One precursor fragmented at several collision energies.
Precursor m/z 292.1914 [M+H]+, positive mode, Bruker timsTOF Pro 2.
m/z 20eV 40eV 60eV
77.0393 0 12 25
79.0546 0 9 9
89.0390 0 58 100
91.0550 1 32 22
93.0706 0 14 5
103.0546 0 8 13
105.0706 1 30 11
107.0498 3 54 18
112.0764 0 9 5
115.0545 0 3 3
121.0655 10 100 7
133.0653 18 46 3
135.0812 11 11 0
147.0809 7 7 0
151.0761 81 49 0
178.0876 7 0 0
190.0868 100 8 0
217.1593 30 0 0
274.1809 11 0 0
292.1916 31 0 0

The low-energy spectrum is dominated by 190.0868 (C11H12NO2+), the high-energy spectrum by 89.0390 (C7H5+).
Fragments	274.1809 C17H24NO2+; 190.0868 C11H12NO2+; 151.0761 C9H11O2+; 135.0812 C9H11O+; 133.0653 C9H9O+; 121.0655 C8H9O+; 107.0498 C7H7O+; 105.0706 C8H9+
Formula	C17H25NO3
Name	2-[3-(hydroxymethyl)phenoxy]-1-(2,2,3,3-tetramethylazetidin-1-yl)propan-1-one
Smiles	CC(Oc1cccc(CO)c1)C(=O)N1CC(C)(C)C1(C)C
